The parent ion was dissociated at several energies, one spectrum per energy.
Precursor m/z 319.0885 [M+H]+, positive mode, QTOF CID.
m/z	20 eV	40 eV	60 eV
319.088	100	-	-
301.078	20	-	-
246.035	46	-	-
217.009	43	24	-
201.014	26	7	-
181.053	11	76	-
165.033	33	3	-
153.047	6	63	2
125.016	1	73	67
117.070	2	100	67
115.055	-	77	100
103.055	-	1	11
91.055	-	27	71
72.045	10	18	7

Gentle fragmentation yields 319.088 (C13H20ClN2O3S+) as the main ion, while stronger fragmentation makes 115.055 (C9H7+) the main ion.
1. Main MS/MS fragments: 301.078 C13H18ClN2O2S+; 246.035 C10H13ClNO2S+; 217.009 C9H10ClO2S+; 201.014 C9H10ClOS+; 153.047 C9H10Cl+; 125.016 C7H6Cl+; 117.070 C9H9+; 115.055 C9H7+
2. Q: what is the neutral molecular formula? C13H19ClN2O3S
3. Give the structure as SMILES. CC(C)c1ccc(Cl)c(S(=O)(=O)NCC(=O)N(C)C)c1
